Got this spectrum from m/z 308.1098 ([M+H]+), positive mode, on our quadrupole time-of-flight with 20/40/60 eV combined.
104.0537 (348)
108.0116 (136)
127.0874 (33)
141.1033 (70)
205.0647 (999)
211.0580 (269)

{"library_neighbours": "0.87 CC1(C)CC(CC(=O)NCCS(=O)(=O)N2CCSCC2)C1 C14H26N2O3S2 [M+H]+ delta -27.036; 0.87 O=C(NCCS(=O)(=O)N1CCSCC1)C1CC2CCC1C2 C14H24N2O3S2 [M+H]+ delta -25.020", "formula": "C11H21N3O3S2", "rdbe": "3", "groups": "sulfonamide, urea, thioether", "smiles": "C=C(C)CNC(=O)NCCS(=O)(=O)N1CCSCC1"}
